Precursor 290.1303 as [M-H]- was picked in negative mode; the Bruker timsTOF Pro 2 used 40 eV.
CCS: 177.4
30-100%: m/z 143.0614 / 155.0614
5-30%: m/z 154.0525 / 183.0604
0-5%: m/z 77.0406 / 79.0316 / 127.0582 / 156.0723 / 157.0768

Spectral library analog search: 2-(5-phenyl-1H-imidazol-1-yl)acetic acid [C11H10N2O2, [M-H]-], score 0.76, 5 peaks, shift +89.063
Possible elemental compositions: C18H17N3O (+1.4 ppm), C10H18F5N3O (+2.0 ppm), C8H18FN9S (-4.9 ppm); 20 CHNOPSFCl formulas within 10 ppm
Molecular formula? C18H17N3O
Top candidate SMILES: Cc1ccccc1NC(=O)Cn1cc(-c2ccccc2)cn1
Compound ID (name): N-(2-methylphenyl)-2-(4-phenyl-1H-pyrazol-1-yl)acetamide
